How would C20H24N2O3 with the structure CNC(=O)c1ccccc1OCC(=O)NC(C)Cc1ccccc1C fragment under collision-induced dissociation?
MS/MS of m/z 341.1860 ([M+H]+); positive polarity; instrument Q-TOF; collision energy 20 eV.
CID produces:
strong (>30%): 133.102 [C10H13+] 341.187 [C20H25N2O3+] 105.070 [C8H9+]
medium (5-30%): 310.144 [C19H20NO3+] 178.050 [C9H8NO3+] 192.066 [C10H10NO3+] 323.176 [C20H23N2O2+] 164.071 [C9H10NO2+]
weak (<5%): 209.092 [C10H13N2O3+] 191.082 [C10H11N2O2+]
